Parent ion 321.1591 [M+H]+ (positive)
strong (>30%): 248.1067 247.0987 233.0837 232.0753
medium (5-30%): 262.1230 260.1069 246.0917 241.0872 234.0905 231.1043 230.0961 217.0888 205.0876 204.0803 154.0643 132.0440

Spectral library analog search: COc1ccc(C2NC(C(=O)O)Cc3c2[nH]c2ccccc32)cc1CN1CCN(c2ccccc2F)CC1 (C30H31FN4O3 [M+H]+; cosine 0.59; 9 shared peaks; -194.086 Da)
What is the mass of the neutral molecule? 320.1525
Molecular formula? C20H20N2O2
Main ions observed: 262.1230 C18H16NO+, 248.1067 C17H14NO+, 247.0987 C17H13NO+, 234.0905 C16H12NO+, 233.0837 C16H11NO+, 232.0753 C16H10NO+, 230.0961 C17H12N+, 204.0803 C15H10N+
Inferred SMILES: c1(-c2[nH]c3ccccc3c2C2CCC(=O)N2C)cccc(OC)c1
Instrument: Orbitrap ID-X
Collision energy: 60% (normalized)
